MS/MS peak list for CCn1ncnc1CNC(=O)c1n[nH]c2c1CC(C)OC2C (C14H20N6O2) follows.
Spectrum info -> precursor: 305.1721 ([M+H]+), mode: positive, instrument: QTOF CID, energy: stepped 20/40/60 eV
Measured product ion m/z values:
- 77.040 (rel. 4)
- 80.051 (rel. 2)
- 82.041 (rel. 4) <C3H4N3+>
- 98.072 (rel. 3) <C4H8N3+>
- 110.072 (rel. 16) <C5H8N3+>
- 127.099 (rel. 19) <C5H11N4+>
- 135.056 (rel. 60) <C7H7N2O+>
- 179.082 (rel. 73) <C9H11N2O2+>
- 287.163 (rel. 18) <C14H19N6O+>
- 305.173 (rel. 100) <C14H21N6O2+>
